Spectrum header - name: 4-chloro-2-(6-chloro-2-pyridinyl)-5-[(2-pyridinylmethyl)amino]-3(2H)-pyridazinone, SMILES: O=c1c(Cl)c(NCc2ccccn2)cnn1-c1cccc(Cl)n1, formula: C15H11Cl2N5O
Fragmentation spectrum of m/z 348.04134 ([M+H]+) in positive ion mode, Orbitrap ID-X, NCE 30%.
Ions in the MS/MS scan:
abundant, > 30 %: 155.00052 276.08804 [C15H10N5O+] 312.06470 [C15H11ClN5O+] 348.04083 [C15H12Cl2N5O+]. less abundant, 5–30 %: 131.06029 184.05055 [C10H6N3O+] 194.04797 218.04793.
